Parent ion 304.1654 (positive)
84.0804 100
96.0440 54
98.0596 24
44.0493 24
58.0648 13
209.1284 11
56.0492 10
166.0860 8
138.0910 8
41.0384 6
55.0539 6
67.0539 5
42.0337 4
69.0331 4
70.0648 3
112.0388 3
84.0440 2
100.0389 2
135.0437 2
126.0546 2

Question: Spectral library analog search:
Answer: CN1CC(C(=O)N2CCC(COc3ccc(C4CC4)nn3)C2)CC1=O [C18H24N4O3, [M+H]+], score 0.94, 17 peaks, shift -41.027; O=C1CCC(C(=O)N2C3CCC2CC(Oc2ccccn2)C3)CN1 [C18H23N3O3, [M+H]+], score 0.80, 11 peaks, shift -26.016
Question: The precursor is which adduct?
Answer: [M+H]+
Question: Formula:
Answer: C16H21N3O3
Question: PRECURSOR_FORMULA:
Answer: C16H22N3O3+
Question: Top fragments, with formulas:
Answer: 98.0596 C5H8NO+; 96.0440 C5H6NO+; 84.0804 C5H10N+
Question: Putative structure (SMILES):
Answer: CN1CC(C(=O)N2CCC(Oc3ccccn3)CC2)CC1=O
Question: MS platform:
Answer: Orbitrap ID-X
Question: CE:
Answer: 60% (normalized)
